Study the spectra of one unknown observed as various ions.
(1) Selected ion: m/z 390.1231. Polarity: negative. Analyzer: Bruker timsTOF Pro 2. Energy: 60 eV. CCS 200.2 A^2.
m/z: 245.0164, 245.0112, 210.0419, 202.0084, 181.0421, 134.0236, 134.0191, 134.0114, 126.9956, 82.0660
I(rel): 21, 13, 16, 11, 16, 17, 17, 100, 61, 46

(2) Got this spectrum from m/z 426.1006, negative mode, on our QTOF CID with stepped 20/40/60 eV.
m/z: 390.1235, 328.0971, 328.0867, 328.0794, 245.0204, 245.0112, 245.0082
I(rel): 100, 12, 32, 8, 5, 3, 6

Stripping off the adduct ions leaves 391.1304 from 390.1231 as [M-H]-; 391.1312 from 426.1006 as [M+Cl]-.
1. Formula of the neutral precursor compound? C19H22ClN3O4
2. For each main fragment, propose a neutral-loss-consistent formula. from the [M+Cl]- precursor, 390.1235 C19H21ClN3O4-, 328.0867 C17H15ClN3O2-
3. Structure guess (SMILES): O=C(Nc1ccnc(Oc2ccccc2Cl)c1)N1CCCC(OCCO)C1
